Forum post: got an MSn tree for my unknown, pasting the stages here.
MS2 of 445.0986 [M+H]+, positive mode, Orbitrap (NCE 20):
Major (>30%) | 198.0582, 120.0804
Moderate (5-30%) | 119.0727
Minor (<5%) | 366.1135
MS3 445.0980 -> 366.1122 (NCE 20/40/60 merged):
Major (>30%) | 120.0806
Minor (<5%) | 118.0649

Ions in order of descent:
C22H22ClN2O4S+ -(CH3O2S)-> C21H19ClN2O2+
FORMULA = C22H21ClN2O4S
SMILES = CC(C(=O)Nc1cc(Cl)ccc1Oc1ccccc1)N(c1ccccc1)S(C)(=O)=O
